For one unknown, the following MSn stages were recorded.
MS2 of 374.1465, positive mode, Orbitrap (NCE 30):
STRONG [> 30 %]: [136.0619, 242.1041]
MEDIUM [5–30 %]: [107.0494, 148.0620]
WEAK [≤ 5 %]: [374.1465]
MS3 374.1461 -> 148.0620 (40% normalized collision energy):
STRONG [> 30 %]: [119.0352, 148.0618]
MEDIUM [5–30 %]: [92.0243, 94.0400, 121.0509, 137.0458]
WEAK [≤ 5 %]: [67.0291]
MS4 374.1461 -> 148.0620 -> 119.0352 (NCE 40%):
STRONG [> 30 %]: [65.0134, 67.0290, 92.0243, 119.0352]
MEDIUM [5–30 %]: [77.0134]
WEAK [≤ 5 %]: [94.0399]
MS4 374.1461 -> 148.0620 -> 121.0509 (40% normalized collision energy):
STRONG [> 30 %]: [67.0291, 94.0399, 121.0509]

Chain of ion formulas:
C17H20N5O5+ -(C11H14O5)-> C6H6N5+ -(CH3N)-> C5H3N4+
C17H20N5O5+ -(C11H14O5)-> C6H6N5+ -(CHN)-> C5H5N4+
Anyone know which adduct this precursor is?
[M+H]+
Predicted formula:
C17H19N5O5
To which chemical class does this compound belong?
Nucleosides, nucleotides, and analogues / Purine nucleosides
Biosynthetic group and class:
Carbohydrates / Nucleosides
Compound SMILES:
OCC1OC(n2cnc3c(NCc4ccc(O)cc4)ncnc32)C(O)C1O
Compound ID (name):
N6-(4-Hydroxybenzyl)-adenosine
Isolated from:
Solanum lycopersicum, Gastrodia elata
